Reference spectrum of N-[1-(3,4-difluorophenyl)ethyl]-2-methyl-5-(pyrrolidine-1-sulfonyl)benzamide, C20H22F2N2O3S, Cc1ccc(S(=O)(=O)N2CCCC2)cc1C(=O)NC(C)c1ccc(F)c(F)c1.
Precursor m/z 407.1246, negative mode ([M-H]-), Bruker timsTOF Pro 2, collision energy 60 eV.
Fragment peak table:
m/z: 134.028 113.021 63.963 64.971 167.018 93.015 139.039 139.033
intensity: 1.00 0.47 0.37 0.34 0.13 0.09 0.04 0.03
ion: [C4H8NO2S-] [C6H3F2-] [O2S-] [HO2S-] - [C6H2F-] - -
CCS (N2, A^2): 193.1
